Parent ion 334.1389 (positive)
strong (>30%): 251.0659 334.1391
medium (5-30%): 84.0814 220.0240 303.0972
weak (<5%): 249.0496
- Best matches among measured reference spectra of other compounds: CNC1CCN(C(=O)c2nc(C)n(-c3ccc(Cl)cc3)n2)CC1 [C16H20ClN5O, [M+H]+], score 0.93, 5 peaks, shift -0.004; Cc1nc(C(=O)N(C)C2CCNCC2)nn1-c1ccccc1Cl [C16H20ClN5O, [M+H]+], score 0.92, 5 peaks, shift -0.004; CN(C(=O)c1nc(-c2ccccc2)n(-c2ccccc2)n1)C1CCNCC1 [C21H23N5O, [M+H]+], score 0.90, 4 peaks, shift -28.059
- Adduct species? [M+H]+
- How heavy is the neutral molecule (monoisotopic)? 333.1311
- Identify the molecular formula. C17H20FN3OS
- Determine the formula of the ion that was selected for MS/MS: C17H21FN3OS+
- Motif-indicating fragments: 84.0814 = tetrahydropyridinium (piperidine type)
- Which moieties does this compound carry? amide, secondary amine, benzene ring, piperidine, thiazole, aryl fluoride
- Name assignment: 1-{2-[(2-fluorophenyl)methyl]-1,3-thiazole-4-carbonyl}-N-methylpiperidin-4-amine
- Structure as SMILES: c1cccc(F)c1Cc1nc(C(=O)N2CCC(NC)CC2)cs1
- Which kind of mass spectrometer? Bruker timsTOF Pro 2
- CE: 20 eV
- Collision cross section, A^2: 168.6
